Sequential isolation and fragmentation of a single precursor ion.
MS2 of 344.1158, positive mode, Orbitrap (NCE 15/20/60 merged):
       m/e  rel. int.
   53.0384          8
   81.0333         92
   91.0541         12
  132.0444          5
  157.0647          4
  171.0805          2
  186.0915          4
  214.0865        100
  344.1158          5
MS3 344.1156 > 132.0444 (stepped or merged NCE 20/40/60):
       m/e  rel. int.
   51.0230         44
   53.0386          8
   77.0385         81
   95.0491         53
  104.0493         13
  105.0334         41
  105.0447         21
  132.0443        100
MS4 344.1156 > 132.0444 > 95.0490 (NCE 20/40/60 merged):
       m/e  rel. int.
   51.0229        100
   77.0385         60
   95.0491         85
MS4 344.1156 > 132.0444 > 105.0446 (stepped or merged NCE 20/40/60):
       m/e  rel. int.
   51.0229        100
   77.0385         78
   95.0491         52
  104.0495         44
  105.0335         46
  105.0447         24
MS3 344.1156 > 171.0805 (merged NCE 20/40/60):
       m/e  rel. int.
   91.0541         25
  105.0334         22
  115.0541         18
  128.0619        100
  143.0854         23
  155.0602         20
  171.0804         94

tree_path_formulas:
C18H19ClN3O2+ -(C10H13ClN2O)-> C8H6NO+
adduct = [M+H]+
formula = C18H18ClN3O2
smiles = Cc1nn(Cc2ccc(C(=O)NCc3ccccc3)o2)c(C)c1Cl
